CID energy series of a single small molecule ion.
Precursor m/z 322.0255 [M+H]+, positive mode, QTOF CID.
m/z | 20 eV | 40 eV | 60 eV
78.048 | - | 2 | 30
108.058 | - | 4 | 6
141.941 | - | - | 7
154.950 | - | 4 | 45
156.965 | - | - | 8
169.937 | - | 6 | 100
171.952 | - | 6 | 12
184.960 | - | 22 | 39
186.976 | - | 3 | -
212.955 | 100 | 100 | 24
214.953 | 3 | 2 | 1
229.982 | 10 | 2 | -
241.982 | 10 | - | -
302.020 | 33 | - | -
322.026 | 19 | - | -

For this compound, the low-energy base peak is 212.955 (C8H6BrO2+) and the high-energy base peak is 169.937 (C6H3BrO+).
Fragments: 302.020 C12H14BrFNO2+; 241.982 C9H9BrNO2+; 212.955 C8H6BrO2+; 184.960 C7H6BrO+; 171.952 C6H5BrO+; 169.937 C6H3BrO+
Formula: C12H14BrF2NO2
Smiles: c1(OC)ccc(Br)c(C(=O)NCCC(C)(F)F)c1
